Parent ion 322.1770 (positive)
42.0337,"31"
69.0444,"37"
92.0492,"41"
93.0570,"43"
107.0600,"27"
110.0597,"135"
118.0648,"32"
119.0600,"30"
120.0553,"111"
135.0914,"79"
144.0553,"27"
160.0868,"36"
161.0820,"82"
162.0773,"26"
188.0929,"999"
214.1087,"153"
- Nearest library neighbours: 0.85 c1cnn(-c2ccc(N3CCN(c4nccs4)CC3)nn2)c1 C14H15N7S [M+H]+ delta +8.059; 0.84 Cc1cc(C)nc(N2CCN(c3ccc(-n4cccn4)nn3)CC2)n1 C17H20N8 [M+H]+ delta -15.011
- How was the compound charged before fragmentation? [M+H]+
- Neutral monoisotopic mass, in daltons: 321.1702
- Which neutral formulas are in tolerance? C13H24FN3O5 (-0.9 ppm), C16H29ClFNS (+1.2 ppm), C17H19N7 (-1.5 ppm), C16H23N3O4 (+2.7 ppm), C14H25F2N3OS (+3.4 ppm); 11 CHNOPSFCl formulas within 5 ppm
- Provide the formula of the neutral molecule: C17H19N7
- Give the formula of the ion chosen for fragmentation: C17H20N7+
- Assign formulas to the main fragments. 214.1087 C11H12N5+; 188.0929 C9H10N5+; 161.0820 C8H9N4+; 135.0914 C8H11N2+; 120.0553 C6H6N3+; 93.0570 C6H7N+; 92.0492 C6H6N+; 69.0444 C3H5N2+
- What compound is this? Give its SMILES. c1ccc(CN2CCN(c3ccc(-n4cccn4)nn3)CC2)nc1
- Instrument: Orbitrap ID-X
- Which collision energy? NCE 60%
